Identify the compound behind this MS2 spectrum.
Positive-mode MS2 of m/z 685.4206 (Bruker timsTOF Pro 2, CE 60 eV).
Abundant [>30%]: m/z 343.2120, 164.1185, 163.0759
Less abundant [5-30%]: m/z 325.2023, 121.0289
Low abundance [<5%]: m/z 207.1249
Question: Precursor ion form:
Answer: [2M+H]+
Question: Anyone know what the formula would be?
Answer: C19H26N4O2
Question: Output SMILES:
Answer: CCCOc1ccc(C(=O)NCCc2nnc3n2CCCCC3)cc1
